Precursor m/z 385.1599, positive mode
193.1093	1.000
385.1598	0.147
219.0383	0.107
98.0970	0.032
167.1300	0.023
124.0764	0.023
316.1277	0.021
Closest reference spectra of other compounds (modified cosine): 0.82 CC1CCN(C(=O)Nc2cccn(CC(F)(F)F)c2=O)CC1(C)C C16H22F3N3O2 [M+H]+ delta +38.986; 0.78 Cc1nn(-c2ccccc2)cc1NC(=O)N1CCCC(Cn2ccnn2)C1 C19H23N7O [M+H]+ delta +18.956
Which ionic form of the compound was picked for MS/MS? [M+H]+
Formula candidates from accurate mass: C16H19F3N6O2 (+1.2 ppm), C15H30Cl2N4OS (+2.3 ppm), C29H20O (+3.1 ppm); 111 CHNOPSFCl formulas within 10 ppm
Formula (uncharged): C16H19F3N6O2
Major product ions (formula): 219.0383 C8H6F3N2O2+, 98.0970 C6H12N+
Proposed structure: O=C(Nc1ccc(OCC(F)(F)F)nc1)N1CCC(Cn2cncn2)CC1
Instrument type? Bruker timsTOF Pro 2
CE: 20 eV
CCS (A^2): 185.6
